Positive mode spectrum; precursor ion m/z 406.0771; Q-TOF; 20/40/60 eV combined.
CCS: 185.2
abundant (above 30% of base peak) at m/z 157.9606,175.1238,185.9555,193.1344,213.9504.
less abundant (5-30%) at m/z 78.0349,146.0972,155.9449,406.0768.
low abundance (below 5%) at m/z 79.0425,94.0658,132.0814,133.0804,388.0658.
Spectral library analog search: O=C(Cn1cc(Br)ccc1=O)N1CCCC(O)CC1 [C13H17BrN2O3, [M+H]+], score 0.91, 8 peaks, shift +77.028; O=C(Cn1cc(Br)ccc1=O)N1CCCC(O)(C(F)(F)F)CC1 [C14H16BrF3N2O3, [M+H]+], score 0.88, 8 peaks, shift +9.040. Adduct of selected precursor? [M+H]+. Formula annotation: C18H20BrN3O3. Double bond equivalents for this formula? 10. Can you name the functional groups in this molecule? amide, alcohol, pyridine, piperidine, aryl bromide. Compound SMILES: O=C(Cn1cc(Br)ccc1=O)N1CCC(O)(Cc2ccncc2)CC1.
